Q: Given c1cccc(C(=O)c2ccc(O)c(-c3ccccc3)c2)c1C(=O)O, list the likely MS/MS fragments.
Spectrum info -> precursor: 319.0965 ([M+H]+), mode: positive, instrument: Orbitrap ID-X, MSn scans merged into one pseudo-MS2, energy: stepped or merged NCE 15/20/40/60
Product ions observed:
HIGH, > 30 %	149.0232 [C8H5O3+]; 65.0384 [C5H5+]; 301.0857 [C20H13O3+]; 171.0803 [C12H11O+]; 152.0619 [C12H8+]; 153.0697 [C12H9+]
MID, 5–30 %	226.0776 [C18H10+]; 283.0751 [C20H11O2+]
